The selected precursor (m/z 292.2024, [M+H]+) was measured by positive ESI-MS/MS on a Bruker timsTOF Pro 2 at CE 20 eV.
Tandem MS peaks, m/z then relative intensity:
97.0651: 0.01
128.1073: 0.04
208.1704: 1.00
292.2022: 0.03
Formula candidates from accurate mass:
C16H25N3O2 (+1.5 ppm), C13H26FN3O3 (-2.4 ppm), C11H26ClN7 (+4.5 ppm); 8 CHNOPSFCl formulas within 10 ppm
Which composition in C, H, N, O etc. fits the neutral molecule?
C16H25N3O2
Elucidated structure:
C1C=CCCC1CNC(c1nc(C)no1)C1CCOCC1
